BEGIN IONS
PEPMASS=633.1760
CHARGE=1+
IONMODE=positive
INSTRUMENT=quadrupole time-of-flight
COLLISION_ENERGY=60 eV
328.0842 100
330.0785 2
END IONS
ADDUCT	[2M+Na]+
NEUTRAL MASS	305.0931
FORMULA	C15H16ClN3O2
